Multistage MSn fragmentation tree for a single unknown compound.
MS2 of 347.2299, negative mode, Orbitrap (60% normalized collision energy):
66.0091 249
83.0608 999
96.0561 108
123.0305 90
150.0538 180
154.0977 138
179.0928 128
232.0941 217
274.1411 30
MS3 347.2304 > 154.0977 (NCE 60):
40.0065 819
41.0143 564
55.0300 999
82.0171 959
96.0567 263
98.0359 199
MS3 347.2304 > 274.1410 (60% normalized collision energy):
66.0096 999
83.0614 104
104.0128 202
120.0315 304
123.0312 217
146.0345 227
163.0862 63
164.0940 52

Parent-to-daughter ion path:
C16H27N8O- -(C9H15N5)-> C7H12N3O-
C16H27N8O- -(C4H11N)-> C12H16N7O-
Ionized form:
[M-H]-
What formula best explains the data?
C16H28N8O
Structural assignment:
CCN(CC)C(=O)CN(C#N)c1nc(NC(C)C)nc(NC(C)C)n1
